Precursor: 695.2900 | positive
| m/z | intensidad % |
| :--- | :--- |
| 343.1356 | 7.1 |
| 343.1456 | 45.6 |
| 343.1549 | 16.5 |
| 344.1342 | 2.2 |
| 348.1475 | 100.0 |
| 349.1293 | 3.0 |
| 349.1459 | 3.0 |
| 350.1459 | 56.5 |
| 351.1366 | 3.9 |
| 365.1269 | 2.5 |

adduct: [2M+H]+
formula: C18H22ClN3O2
precursor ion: C36H45Cl2N6O4+
fragments: 348.1475 C18H23ClN3O2+
instrument: Bruker timsTOF Pro 2
collision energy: 20 eV
ccs: 260.5
